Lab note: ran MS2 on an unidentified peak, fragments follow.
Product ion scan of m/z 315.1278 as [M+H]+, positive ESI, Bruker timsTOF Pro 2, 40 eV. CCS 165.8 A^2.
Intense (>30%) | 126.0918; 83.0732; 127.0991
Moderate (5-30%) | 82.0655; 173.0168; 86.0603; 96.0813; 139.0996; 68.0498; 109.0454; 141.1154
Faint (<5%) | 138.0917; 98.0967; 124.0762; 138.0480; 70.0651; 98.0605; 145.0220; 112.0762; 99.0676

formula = C15H20ClFN2O2
smiles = C1(CNC)CCN(C(=O)C(C)Oc2ccc(F)cc2Cl)C1
